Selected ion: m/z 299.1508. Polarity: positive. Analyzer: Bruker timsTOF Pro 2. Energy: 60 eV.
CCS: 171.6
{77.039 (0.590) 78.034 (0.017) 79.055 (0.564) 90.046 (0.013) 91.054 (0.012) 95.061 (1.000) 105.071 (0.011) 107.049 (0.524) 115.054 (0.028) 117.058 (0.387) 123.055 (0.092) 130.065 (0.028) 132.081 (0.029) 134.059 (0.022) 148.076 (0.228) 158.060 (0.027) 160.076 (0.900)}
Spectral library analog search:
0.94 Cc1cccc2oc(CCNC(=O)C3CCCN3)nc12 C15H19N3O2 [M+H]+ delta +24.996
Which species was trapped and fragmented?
[M+H]+
Neutral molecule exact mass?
298.1430
Deduce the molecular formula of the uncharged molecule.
C16H18N4O2
What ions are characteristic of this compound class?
77.039 = phenyl
Translate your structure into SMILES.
Cc1cc(CC(=O)NCCc2nc3c(C)cccc3o2)n[nH]1
